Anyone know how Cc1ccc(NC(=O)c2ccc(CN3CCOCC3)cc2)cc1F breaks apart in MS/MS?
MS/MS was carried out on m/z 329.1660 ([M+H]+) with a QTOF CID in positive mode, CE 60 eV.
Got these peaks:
89.039:31 90.047:100 118.042:28 198.072:7 199.079:5 214.104:5
Collision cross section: 191.2
